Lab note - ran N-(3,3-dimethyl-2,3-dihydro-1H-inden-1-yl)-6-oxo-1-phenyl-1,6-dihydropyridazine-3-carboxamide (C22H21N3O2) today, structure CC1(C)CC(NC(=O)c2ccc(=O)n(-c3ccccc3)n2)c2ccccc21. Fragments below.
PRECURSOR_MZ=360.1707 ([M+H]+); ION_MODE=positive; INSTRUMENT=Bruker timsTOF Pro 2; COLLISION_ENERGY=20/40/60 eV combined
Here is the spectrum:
| Peak | m/z | интенсивность | отнесение |
| :--- | :--- | :--- | :--- |
| 1 | 77.039 | 8 | C6H5+ |
| 2 | 91.055 | 9 | C7H7+ |
| 3 | 115.055 | 12 | C9H7+ |
| 4 | 117.071 | 17 | C9H9+ |
| 5 | 145.102 | 68 | C11H13+ |
| 6 | 199.051 | 16 | C11H7N2O2+ |
| 7 | 216.078 | 17 | C11H10N3O2+ |
| 8 | 360.171 | 100 | C22H22N3O2+ |
Collision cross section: 194.6
